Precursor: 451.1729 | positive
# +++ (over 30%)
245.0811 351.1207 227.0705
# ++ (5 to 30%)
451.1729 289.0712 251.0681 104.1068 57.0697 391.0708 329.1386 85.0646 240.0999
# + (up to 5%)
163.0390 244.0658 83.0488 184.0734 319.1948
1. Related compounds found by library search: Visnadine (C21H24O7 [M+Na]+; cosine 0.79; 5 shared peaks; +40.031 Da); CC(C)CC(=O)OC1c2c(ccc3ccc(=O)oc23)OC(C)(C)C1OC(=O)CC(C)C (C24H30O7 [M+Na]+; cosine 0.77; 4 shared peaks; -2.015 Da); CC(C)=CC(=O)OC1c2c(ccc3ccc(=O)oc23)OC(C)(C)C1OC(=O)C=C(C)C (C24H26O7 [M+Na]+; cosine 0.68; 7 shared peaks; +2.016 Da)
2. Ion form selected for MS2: [M+Na]+
3. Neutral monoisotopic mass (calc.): 428.1835
4. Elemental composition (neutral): C24H28O7
5. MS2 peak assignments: 351.1207 C19H20NaO5+, 289.0712 C15H13O6+, 251.0681 C14H12NaO3+, 245.0811 C14H13O4+, 227.0705 C14H11O3+
6. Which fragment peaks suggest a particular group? 57.0697 = butyl cation
7. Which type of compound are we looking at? Pyranocoumarins
8. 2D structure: CC(C)=CC(=O)OC1c2c(ccc3ccc(=O)oc23)OC(C)(C)C1OC(=O)CC(C)C
9. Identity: [8,8-dimethyl-10-(3-methylbut-2-enoyloxy)-2-oxo-9,10-dihydropyrano[2,3-f]chromen-9-yl] 3-methylbutanoate
10. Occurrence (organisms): Glehnia littoralis
11. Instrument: Orbitrap ID-X
12. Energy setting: NCE 30
